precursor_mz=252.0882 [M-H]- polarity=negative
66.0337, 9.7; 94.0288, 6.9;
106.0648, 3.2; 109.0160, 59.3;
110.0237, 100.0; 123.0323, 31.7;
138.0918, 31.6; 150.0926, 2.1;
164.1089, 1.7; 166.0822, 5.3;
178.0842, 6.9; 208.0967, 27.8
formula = C12H15NO5
neutral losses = CO2 (carbon dioxide) to 208.0967
rdbe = 6
smiles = O=C(O)c1ccc(C(=O)NCC2CCCOC2)o1
instrument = Bruker timsTOF Pro 2
collision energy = 40 eV
ccs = 168.2
